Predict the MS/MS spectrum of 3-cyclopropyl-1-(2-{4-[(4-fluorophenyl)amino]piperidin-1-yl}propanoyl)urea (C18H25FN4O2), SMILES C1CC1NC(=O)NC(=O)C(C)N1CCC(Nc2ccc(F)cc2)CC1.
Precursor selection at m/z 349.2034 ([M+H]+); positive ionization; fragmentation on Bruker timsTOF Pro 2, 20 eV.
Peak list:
[153.1029, 46]
[181.0978, 163] C9H13N2O2+
[221.1455, 55] C13H18FN2+
[292.1473, 999] C15H19FN3O2+
